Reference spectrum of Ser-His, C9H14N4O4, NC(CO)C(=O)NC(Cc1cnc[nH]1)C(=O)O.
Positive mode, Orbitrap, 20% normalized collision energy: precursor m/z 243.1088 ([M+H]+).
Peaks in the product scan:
strong (>30%): 110.0714 [C5H8N3+] 156.0770 [C6H10N3O2+]
medium (5-30%): 166.0615 [C7H8N3O2+] 167.0932 [C7H11N4O+] 197.1036 [C8H13N4O2+] 208.0721 [C9H10N3O3+] 225.0988 [C9H13N4O3+] 243.1094 [C9H15N4O4+]
weak (<5%): 60.0445 [C2H6NO+] 152.0821 [C7H10N3O+] 179.0931 [C8H11N4O+] 195.0880 [C8H11N4O2+]
